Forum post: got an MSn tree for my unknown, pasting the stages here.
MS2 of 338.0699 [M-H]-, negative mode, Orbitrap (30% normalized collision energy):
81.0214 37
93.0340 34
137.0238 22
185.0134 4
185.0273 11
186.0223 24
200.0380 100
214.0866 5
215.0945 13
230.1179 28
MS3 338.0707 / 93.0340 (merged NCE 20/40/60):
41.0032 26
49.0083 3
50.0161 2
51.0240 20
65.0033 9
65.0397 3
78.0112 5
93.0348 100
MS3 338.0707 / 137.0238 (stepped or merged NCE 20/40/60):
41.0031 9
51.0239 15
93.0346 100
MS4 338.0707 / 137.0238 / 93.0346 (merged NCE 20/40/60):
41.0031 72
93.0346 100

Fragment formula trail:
C15H16NO6S-, minus C9H11NO5S gives C6H5O-
C15H16NO6S-, minus C8H11NO3S gives C7H5O3-, minus CO2 gives C6H5O-
1. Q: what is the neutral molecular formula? C15H17NO6S
2. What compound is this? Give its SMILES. COc1ccc(S(=O)(=O)NCc2cc(C(=O)O)c(C)o2)cc1C
